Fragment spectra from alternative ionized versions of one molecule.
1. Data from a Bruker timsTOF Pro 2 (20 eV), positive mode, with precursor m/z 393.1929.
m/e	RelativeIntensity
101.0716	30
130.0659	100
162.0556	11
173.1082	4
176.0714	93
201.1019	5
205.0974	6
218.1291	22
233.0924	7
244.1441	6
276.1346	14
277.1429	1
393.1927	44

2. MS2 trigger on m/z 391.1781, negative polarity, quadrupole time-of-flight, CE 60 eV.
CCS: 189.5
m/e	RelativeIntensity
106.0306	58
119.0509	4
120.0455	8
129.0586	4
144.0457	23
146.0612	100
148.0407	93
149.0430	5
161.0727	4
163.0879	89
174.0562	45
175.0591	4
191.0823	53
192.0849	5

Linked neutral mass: 392.1856 from 393.1929 as [M+H]+, 392.1854 from 391.1781 as [M-H]-
Q: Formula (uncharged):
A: C22H24N4O3
Q: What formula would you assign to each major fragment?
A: from the [M-H]- precursor, 191.0823 C10H11N2O2-; 163.0879 C9H11N2O-; 148.0407 C8H6NO2-; 146.0612 C9H8NO-; 106.0306 C6H4NO-
Q: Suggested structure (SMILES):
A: O1CC(=O)Nc2cc(C(C)NC(=O)N(CC)Cc3ccc4[nH]ccc4c3)ccc21
Q: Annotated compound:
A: 3-ethyl-3-[(1H-indol-5-yl)methyl]-1-[1-(3-oxo-3,4-dihydro-2H-1,4-benzoxazin-6-yl)ethyl]urea
